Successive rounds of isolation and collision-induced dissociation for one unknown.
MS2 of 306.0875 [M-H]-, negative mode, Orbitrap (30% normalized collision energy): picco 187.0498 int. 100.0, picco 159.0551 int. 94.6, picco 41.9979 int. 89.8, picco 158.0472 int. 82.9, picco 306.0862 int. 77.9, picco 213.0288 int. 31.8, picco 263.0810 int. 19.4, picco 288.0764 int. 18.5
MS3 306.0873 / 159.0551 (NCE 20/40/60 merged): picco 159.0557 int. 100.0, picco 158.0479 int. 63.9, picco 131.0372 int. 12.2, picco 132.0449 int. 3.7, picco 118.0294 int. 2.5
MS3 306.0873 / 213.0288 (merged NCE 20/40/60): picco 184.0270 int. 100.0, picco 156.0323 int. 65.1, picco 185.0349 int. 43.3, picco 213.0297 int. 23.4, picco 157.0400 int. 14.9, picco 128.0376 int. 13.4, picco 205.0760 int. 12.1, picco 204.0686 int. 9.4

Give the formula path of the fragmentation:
C17H12N3O3-, minus C8H5NO2 gives C9H7N2O-
- Based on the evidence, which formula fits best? C17H13N3O3
- Canonical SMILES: Nc1nc2cc3c(cc2cc1C(=O)Nc1ccccc1)OCO3
